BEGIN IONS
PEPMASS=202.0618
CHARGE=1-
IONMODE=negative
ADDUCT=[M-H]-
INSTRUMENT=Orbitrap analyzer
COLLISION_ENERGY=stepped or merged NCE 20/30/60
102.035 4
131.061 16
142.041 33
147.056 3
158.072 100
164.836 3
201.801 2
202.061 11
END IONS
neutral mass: 203.0695
candidate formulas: C7H13ClF3N (+1.1 ppm), C10H9N3O2 (-2.0 ppm), C5H10ClN7 (+2.2 ppm), C5H9F4N3O (+4.4 ppm)
formula: C10H9N3O2
smiles: O=C(O)CNc1ncnc2ccccc12
